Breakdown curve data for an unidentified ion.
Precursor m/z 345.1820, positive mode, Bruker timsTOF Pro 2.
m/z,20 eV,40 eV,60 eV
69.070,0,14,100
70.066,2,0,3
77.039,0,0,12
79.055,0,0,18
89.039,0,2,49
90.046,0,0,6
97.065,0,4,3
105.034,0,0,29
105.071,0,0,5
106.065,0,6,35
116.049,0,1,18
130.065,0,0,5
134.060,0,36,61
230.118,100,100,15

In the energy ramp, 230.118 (C14H16NO2+) starts as the base peak and 69.070 (C5H9+) ends as it.
1. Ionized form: [M+H]+
2. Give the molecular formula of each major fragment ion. 230.118 C14H16NO2+, 134.060 C8H8NO+, 116.049 C8H6N+, 106.065 C7H8N+, 105.034 C7H5O+, 89.039 C7H5+, 79.055 C6H7+, 77.039 C6H5+
3. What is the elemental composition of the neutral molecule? C19H24N2O4
4. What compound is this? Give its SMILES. C1(C(=O)NCc2ccc(C(=O)NC3(C(=O)O)CCC3)cc2)CCCC1
